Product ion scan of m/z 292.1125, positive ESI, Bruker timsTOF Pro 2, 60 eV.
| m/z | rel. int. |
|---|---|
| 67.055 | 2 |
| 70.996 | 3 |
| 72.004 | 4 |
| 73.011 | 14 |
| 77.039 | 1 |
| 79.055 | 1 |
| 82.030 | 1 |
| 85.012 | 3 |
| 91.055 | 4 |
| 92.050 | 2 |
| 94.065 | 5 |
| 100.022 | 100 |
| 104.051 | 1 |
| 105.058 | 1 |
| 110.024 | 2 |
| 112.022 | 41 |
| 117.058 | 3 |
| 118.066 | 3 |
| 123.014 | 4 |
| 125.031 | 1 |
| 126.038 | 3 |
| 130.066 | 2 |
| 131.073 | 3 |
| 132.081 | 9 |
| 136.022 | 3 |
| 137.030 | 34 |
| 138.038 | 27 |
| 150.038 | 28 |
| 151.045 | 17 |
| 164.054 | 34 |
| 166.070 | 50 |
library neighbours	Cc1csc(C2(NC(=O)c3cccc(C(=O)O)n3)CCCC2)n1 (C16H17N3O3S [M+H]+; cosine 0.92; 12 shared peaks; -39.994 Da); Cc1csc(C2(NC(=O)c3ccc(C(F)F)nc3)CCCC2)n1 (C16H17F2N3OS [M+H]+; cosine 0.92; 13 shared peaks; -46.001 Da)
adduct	[M+H]+
candidate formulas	C10H20ClF2NO4 (+1.1 ppm), C9H20F2NO5P (+1.7 ppm), C12H22NO3PS (-2.0 ppm), C14H17N3O2S (+3.7 ppm), C10H17N3O7 (-4.9 ppm); 37 CHNOPSFCl formulas within 10 ppm
formula	C14H17N3O2S
precursor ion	C14H18N3O2S+
smiles	Cc1cc(C(=O)NC2(c3nc(C)cs3)CCCC2)on1
